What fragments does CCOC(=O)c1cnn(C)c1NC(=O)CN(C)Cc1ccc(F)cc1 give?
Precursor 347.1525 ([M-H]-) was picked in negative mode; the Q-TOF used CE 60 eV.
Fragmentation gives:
mz,intensity,formula
81.0339,365,
96.0579,999,
107.0131,599,
122.0357,308,C5H4N3O-
122.0385,174,
140.0459,415,C5H6N3O2-
164.0473,224,
168.0765,237,C7H10N3O2-
CCS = 183.3
